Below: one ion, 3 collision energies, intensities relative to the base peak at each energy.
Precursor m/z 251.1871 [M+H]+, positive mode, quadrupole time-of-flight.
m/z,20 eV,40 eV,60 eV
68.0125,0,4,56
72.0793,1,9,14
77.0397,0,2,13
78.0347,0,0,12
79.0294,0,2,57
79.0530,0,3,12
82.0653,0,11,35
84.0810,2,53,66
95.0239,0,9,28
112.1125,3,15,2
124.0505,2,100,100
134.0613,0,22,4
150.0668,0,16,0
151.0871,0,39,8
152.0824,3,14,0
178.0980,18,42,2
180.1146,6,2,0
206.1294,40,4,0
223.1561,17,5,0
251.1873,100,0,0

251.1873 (C13H23N4O+) is most intense at low collision energy but is overtaken by 124.0505 (C5H6N3O+) at high collision energy.
Q: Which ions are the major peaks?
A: 223.1561 C11H19N4O+, 206.1294 C11H16N3O+, 178.0980 C9H12N3O+, 152.0824 C7H10N3O+, 151.0871 C8H11N2O+, 150.0668 C7H8N3O+, 124.0505 C5H6N3O+, 112.1125 C7H14N+
Q: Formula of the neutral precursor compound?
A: C13H22N4O
Q: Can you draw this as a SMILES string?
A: CCOc1cc(N2CCC(N(C)C)C2C)ncn1
Q: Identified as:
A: 1-(6-ethoxypyrimidin-4-yl)-N,N,2-trimethylpyrrolidin-3-amine
